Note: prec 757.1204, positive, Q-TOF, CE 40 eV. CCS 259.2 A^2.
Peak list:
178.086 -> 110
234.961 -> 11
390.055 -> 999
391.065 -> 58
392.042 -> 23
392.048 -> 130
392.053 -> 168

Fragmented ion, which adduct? [2M+Na]+. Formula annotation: C17H18ClNO4S. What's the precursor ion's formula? C34H36Cl2N2NaO8S2+. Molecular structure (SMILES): c1ccc2sc(C(=O)N(CCC(=O)O)C3CCOCC3)c(Cl)c2c1.
